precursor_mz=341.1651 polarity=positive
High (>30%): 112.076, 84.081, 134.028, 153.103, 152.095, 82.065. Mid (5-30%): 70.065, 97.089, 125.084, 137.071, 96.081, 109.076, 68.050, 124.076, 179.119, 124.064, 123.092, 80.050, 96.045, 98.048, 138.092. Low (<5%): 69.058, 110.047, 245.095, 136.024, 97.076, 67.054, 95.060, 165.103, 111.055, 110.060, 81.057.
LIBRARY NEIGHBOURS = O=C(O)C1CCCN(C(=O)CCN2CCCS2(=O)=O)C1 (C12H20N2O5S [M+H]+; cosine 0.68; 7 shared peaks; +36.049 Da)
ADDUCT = [M+H]+
FORMULA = C15H24N4O3S
FRAGMENTS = 134.028 C4H8NO2S+, 112.076 C6H10NO+, 84.081 C5H10N+
GROUPS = amide; sulfonamide; pyrrolidine; pyrazole
SMILES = Cc1cc(C)n(CC2CCCN2C(=O)CN2CCCS2(=O)=O)n1
INSTRUMENT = Bruker timsTOF Pro 2
COLLISION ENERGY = 60 eV
CCS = 170.1
